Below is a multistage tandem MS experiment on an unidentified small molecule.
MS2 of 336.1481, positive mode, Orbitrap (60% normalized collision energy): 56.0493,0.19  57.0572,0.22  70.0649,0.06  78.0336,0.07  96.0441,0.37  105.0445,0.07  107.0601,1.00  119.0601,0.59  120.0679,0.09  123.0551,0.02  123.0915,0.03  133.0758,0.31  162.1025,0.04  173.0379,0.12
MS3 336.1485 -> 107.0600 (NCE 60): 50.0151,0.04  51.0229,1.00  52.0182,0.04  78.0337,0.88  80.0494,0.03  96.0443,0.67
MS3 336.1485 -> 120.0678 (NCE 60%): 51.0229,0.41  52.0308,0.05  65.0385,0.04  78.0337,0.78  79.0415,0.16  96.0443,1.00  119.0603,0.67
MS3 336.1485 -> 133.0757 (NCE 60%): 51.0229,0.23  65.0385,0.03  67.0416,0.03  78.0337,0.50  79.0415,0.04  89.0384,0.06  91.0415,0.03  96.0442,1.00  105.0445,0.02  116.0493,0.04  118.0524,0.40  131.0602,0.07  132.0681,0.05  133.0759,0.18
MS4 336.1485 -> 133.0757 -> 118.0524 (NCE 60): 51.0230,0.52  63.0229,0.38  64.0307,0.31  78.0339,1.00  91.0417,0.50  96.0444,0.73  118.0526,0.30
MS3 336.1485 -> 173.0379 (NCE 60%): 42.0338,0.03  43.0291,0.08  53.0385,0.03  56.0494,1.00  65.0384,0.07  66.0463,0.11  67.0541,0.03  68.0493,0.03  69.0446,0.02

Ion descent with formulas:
C15H22N5O2S+ -(C9H15N3O2S)-> C6H7N2+
C15H22N5O2S+ -(C8H14N3O2S)-> C7H8N2+
C15H22N5O2S+ -(C7H13N3O2S)-> C8H9N2+ -(CH3)-> C7H6N2+
C15H22N5O2S+ -(C9H13N3)-> C6H9N2O2S+
1. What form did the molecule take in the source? [M+H]+
2. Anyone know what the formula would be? C15H21N5O2S
3. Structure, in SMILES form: Cc1nn(C)c(C)c1S(=O)(=O)N(C)C1CN(c2ccccn2)C1
